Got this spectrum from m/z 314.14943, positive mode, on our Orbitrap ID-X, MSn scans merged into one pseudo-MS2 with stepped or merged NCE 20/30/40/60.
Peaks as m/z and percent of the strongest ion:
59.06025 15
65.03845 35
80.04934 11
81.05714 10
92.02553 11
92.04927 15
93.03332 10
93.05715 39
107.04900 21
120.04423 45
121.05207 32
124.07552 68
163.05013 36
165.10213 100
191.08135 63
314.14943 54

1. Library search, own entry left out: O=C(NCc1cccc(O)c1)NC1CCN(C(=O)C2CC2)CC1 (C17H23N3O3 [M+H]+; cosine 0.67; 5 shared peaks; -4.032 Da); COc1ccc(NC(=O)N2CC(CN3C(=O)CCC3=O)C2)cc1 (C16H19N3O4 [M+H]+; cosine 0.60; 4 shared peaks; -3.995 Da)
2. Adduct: [M+H]+
3. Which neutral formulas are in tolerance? C17H19N3O3 (-1.6 ppm), C12H28ClN3S2 (+2.7 ppm), C10H24FN5OS2 (+4.9 ppm); 18 CHNOPSFCl formulas within 5 ppm
4. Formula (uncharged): C17H19N3O3
5. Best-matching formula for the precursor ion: C17H20N3O3+
6. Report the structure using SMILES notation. CCOc1ccccc1C=NNC(=O)Nc1ccc(OC)cc1
